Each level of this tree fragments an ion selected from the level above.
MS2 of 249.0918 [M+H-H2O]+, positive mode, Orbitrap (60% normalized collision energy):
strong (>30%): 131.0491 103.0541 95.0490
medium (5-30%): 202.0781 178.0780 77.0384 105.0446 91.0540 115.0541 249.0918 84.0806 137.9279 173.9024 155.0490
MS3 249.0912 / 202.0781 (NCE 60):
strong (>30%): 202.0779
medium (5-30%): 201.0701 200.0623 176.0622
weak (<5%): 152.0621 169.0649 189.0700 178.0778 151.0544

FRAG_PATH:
C17H13O2+, minus CH3O2 gives C16H10+
1. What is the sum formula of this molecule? C17H14O3
2. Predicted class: Phenylpropanoids and polyketides > Cinnamic acids and derivatives > Hydroxycinnamic acids and derivatives
3. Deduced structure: O=C(C=Cc1ccccc1O)C=Cc1ccccc1O
4. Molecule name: 2-HBA
